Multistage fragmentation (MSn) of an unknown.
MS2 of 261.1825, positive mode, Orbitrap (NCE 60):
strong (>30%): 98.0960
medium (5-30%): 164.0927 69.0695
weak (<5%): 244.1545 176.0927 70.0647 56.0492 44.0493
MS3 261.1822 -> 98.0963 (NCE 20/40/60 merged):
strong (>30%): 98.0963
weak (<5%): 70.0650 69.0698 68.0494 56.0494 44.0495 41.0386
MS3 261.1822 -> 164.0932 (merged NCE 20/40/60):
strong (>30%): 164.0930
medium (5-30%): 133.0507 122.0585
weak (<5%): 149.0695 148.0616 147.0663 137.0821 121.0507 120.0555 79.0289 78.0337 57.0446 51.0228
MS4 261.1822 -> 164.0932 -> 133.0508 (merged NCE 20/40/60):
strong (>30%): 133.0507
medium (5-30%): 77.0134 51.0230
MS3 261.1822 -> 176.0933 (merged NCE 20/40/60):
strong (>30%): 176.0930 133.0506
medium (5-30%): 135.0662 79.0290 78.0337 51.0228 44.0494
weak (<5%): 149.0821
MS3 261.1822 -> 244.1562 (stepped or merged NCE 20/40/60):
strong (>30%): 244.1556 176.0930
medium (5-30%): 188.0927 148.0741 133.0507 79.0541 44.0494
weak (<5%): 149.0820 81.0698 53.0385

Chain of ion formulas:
C13H21N6+ -(C7H9N5)-> C6H12N+
C13H21N6+ -(C6H11N)-> C7H10N5+ -(CH5N)-> C6H5N4+
C13H21N6+ -(C5H11N)-> C8H10N5+
C13H21N6+ -(H3N)-> C13H18N5+
1. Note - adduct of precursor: [M+H]+
2. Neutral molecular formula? C13H20N6
3. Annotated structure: CN(CC1CCNCC1)c1ncnc2c1cnn2C
